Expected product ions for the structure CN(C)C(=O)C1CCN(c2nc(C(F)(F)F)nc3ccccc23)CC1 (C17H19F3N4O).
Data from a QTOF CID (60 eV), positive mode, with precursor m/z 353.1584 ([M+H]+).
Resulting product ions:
{"ions": [[67.054, 33, "C5H7+"], [72.044, 69, "C3H6NO+"], [78.015, 53], [129.045, 100, "C8H5N2+"], [140.050, 34], [167.061, 51], [195.037, 35], [206.053, 49, "C10H6F2N3+"], [226.059, 67, "C10H7F3N3+"], [232.069, 68], [252.075, 78, "C12H9F3N3+"], [280.106, 40, "C14H13F3N3+"]]}
